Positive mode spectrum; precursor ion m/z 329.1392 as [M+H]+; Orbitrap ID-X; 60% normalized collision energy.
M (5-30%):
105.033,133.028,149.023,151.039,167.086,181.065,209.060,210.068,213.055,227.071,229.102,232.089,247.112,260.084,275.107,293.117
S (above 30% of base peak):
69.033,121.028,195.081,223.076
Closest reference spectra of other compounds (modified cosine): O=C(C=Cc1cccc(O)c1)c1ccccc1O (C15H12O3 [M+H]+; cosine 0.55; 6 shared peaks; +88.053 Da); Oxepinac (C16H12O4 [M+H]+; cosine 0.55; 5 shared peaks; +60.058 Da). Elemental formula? C19H20O5. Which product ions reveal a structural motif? 105.033 = benzoyl. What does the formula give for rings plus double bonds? 10. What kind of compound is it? Benzenoids / Tetralins. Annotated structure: C12C(=O)c3cccc(O)c3C(O)C1(O)CCC1=C2C(=O)CC(C)C1. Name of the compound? Panglimycin C.
